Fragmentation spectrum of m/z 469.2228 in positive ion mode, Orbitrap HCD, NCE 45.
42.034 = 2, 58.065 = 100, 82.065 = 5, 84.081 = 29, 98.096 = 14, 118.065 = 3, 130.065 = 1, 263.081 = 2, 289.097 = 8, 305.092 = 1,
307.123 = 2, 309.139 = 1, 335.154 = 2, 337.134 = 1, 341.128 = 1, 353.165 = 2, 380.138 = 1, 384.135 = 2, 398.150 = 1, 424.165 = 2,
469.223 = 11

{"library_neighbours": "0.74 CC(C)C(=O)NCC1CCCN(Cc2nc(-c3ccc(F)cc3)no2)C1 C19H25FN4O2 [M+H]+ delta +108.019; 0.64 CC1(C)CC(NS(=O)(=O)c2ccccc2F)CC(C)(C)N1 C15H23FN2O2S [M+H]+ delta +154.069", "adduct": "[M+H]+", "candidate_formulas": "C28H28N4O3 (-1.3 ppm), C27H32O7 (+1.5 ppm), C25H38Cl2N2S (+4.8 ppm); 99 CHNOPSFCl formulas within 5 ppm", "formula": "C28H28N4O3", "precursor_ion": "C28H29N4O3+", "smiles": "CN(C)CC1CCn2cc(c3ccccc32)C2=C(C(=O)NC2=O)c2cn(c3ccccc23)CCO1", "name": "Ruboxistaurin"}
